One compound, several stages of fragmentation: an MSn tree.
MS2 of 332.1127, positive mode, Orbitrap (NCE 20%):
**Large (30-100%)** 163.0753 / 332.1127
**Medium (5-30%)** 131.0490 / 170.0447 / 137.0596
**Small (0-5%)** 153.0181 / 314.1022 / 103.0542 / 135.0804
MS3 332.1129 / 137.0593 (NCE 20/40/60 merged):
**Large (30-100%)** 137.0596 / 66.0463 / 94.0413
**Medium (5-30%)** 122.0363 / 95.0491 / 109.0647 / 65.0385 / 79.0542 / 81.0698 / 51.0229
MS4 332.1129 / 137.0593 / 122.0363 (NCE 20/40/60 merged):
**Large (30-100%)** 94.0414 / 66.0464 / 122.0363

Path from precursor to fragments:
C17H18NO6+, minus C9H9NO4 gives C8H9O2+, minus CH3 gives C7H6O2+
Adduct: [M+H]+
Formula: C17H17NO6
Smiles: c1ccc(OC)c2c1CC(NC(=O)c1cc(C)c(C(=O)O)o1)CO2
